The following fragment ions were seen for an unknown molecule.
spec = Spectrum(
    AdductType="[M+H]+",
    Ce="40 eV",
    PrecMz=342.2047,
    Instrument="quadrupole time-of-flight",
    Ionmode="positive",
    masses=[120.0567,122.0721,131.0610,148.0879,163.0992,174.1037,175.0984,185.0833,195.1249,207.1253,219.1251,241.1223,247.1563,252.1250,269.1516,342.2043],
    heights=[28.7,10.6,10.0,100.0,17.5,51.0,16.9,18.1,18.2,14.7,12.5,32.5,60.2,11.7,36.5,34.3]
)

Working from [M+H]+: M = 342.2047 - 1.0073 = 341.1974 Da.
10 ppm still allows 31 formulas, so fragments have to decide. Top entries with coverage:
C14H24FN7O2 -0.4 ppm, 85%
C15H28N5O2P -1.9 ppm, 85%
C17H23N7O +3.0 ppm, 100%
C16H27N3O5 +6.9 ppm, 75%
C14H27N7OS -6.9 ppm, 77%
Best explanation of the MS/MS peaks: C17H23N7O (+3.0 ppm, RDBE 10).
The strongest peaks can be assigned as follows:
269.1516 C14H17N6+, loss of C3H7NO
247.1563 C13H19N4O+, loss of C4H5N3
241.1223 C12H13N6+, loss of C5H11NO
174.1037 C10H12N3+, loss of C7H12N4O
148.0879 C8H10N3+, loss of C9H14N4O
Structural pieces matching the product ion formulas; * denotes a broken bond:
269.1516 *c1nc(C)c(C)c(N2CCC(Nc3ncccn3)C2)n1
247.1563 *C1CCN(c2nc(C(=O)N(C)C)nc(C)c2C)C1
174.1037 *c1nc(C)c(C)c(N2CCC(*)C2)n1
148.0879 *CCC(C*)Nc1ncccn1
What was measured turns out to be Cc1nc(C(=O)N(C)C)nc(N2CCC(Nc3ncccn3)C2)c1C, i.e. C17H23N7O.
